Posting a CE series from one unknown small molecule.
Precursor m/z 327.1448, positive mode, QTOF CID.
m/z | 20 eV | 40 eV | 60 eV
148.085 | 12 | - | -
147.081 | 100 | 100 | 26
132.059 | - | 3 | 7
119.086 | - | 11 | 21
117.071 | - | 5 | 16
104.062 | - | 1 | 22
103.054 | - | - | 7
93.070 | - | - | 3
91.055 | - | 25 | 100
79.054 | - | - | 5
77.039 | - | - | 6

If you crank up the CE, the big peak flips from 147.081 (C10H11O+) to 91.055 (C7H7+).
Ion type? [M+H]+. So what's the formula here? C17H18N4O3. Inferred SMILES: CC(C)c1ccc(C(=O)NCCn2cc(C#N)c(=O)[nH]c2=O)cc1.
